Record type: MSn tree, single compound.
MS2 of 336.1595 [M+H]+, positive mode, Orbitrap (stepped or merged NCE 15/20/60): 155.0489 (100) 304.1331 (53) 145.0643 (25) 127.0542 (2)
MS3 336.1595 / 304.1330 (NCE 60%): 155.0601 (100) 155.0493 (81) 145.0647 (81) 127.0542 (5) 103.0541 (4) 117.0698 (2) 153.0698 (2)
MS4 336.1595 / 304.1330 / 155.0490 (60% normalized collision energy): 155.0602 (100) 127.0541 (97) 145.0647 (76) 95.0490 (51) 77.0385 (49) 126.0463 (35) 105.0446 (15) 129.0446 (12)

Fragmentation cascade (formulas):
C21H22NO3+, minus CH4O gives C20H18NO2+, minus C9H11NO gives C11H7O+
Top-ranked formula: C21H21NO3. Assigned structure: c1cc(C(=O)NCC(OC)c2cccc(OC)c2)c2ccccc2c1.
